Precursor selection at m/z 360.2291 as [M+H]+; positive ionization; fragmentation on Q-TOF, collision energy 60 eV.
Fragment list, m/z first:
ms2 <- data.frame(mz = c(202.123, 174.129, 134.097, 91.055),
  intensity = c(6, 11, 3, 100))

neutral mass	359.2209
formula	C20H29N3O3
groups	amide, tertiary amine, benzene ring, piperidine
name	1-benzyl-N-[(4-carbamoyloxan-4-yl)methyl]piperidine-3-carboxamide
smiles	c1ccc(CN2CCCC(C(=O)NCC3(C(N)=O)CCOCC3)C2)cc1
